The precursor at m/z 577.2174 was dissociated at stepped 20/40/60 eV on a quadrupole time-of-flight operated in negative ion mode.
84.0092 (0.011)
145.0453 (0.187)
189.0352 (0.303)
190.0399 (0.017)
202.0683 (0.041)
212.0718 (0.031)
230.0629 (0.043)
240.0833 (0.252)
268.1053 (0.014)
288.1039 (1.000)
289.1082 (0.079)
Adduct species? [2M-H]-. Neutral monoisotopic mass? 289.1114. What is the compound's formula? C16H16FNO3. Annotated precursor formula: C32H31F2N2O6-. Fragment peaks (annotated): 288.1039 C16H15FNO3-; 240.0833 C15H11FNO-; 212.0718 C13H10NO2-; 145.0453 C10H6F-. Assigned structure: O=C(c1ccc(F)c2ccccc12)N1CC(O)CC1CO.
